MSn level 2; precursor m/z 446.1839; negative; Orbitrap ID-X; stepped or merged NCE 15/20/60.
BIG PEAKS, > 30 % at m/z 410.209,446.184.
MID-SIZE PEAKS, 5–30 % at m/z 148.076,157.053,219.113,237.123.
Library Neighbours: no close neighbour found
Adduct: [M+Cl]-
Candidate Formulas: C14H28F3N9S (+1.1 ppm), C16H34N3O7P (+2.6 ppm), C23H29N3O4 (-3.2 ppm); 39 CHNOPSFCl formulas within 5 ppm
Formula: C23H29N3O4
Fragments: 410.209 C23H28N3O4-; 237.123 C12H17N2O3-; 219.113 C12H15N2O2-; 148.076 C9H10NO-
Groups: ester, amide, methoxy, benzene ring, indole
Smiles: CCOC(=O)c1c(C)[nH]c(CCC(=O)NCCc2c[nH]c3ccc(OC)cc23)c1C
Name: ETHYL 5-(2-{[2-(5-METHOXY-1H-INDOL-3-YL)ETHYL]CARBAMOYL}ETHYL)-2,4-DIMETHYL-1H-PYRROLE-3-CARBOXYLATE
